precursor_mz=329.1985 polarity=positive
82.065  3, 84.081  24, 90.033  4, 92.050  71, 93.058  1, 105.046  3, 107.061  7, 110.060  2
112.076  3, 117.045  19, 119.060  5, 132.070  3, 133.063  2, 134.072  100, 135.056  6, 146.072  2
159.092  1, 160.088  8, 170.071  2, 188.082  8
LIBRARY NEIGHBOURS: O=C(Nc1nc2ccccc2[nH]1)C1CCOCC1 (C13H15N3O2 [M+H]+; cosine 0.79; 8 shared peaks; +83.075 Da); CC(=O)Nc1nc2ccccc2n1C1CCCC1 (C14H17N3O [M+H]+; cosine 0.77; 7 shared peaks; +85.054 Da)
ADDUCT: [M+H]+
NEUTRAL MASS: 328.1899
FORMULA: C18H24N4O2
FRAGMENTS: 134.072 C7H8N3+, 92.050 C6H6N+, 84.081 C5H10N+
DIAGNOSTIC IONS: 84.081 = tetrahydropyridinium (piperidine type)
SMILES: c1(-c2ncccc2C)noc(C2CCCN(C(=O)C(C)(C)C)C2)n1
INSTRUMENT: Bruker timsTOF Pro 2
COLLISION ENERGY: 60 eV
